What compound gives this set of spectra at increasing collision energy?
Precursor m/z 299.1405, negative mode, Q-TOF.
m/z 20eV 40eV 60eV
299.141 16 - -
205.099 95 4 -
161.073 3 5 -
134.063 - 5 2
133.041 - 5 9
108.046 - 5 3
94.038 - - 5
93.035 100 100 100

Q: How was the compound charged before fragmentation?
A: [M-H]-
Q: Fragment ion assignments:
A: 205.099 C11H13N2O2-, 93.035 C6H5O-
Q: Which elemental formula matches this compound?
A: C17H20N2O3
Q: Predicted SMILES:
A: Cc1cc(=O)c(C(=O)NC(C)C(C)Oc2ccccc2)c[nH]1
Q: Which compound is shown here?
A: 6-methyl-4-oxo-N-(3-phenoxybutan-2-yl)-1,4-dihydropyridine-3-carboxamide
